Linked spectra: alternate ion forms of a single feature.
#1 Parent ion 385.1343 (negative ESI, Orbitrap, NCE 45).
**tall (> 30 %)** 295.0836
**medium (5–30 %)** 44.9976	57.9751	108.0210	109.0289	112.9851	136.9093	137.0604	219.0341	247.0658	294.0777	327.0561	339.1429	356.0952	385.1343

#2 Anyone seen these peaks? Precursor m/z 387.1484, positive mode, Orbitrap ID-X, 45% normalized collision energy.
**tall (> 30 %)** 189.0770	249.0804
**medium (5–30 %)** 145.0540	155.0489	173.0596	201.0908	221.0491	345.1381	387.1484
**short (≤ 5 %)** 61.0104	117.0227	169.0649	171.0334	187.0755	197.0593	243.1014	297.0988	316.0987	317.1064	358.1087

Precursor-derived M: 386.1416 from 385.1343 as [M-H]-; 386.1411 from 387.1484 as [M+H]+.
Q: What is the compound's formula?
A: C19H22N4O3S
Q: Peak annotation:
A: from the [M-H]- precursor, 356.0952 C17H16N4O3S-; 295.0836 C15H11N4O3-; 247.0658 C11H11N4OS-; 219.0341 C9H7N4OS-; 109.0289 C6H5O2-
Q: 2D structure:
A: Oc1ccc(C2C3=C(CCCC3=O)Nc3nc(SCC)nn32)cc1OCC
